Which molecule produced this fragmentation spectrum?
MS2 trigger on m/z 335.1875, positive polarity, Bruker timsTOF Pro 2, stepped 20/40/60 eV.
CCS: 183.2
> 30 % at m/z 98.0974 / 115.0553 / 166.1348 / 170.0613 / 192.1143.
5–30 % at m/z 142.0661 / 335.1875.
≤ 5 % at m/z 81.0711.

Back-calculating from [M+H]+, 335.1875 - 1.0073 yields a neutral mass of 334.1802 Da.
formula_candidates=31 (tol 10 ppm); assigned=C20H22N4O; error=+2.6 ppm; rdbe=12
Interpreting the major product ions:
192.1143 C10H14N3O+, loss of C10H9N
170.0613 C11H8NO+, loss of C9H15N3
166.1348 C9H16N3+, loss of C11H7NO
142.0661 C10H8N+, loss of C10H15N3O
98.0974 C6H12N+, loss of C14H11N3O
Cleaved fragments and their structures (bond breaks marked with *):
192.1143 *C(=O)N1CCC(Cn2cccn2)CC1
170.0613 *C(=O)c1ccc(-c2ccccc2)[nH]1
166.1348 *N1CCC(Cn2cccn2)CC1
142.0661 *c1ccc(-c2ccccc2)[nH]1
All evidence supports C20H22N4O with the connectivity O=C(c1ccc(-c2ccccc2)[nH]1)N1CCC(Cn2cccn2)CC1.
